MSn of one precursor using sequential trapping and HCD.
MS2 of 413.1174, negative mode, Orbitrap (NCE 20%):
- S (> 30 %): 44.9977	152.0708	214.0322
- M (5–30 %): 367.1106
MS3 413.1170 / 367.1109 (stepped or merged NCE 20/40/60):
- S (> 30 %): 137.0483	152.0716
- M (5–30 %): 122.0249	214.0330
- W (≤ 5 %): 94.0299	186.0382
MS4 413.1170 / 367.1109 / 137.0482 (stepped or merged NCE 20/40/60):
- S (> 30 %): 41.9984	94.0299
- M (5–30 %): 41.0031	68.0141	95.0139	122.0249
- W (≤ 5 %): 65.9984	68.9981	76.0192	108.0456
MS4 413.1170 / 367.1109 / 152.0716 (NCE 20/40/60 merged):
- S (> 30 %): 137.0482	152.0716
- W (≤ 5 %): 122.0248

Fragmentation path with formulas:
C21H21N2O5S-, minus CH2O2 gives C20H19N2O3S-, minus C13H12NOS gives C7H7NO2-
C21H21N2O5S-, minus CH2O2 gives C20H19N2O3S-, minus C12H9NOS gives C8H10NO2-
Fragmented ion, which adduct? [M+HCOO]-. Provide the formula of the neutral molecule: C20H20N2O3S. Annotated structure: COc1cc(NC(=O)NCc2ccccc2-c2ccsc2)cc(OC)c1.
